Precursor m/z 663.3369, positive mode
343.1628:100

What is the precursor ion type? [2M+Na]+. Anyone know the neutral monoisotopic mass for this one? 320.1736. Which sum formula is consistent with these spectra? C17H24N2O4. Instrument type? Bruker timsTOF Pro 2. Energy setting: 20 eV. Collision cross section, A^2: 254.7.
